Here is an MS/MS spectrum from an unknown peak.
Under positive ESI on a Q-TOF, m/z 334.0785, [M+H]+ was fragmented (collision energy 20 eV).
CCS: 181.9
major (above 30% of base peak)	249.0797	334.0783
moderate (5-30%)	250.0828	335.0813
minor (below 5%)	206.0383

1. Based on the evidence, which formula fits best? C16H16ClN3OS
2. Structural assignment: Clc1ccc2oc(C3CCN(Cc4nccs4)CC3)nc2c1
3. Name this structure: 5-chloro-2-{1-[(1,3-thiazol-2-yl)methyl]piperidin-4-yl}-1,3-benzoxazole
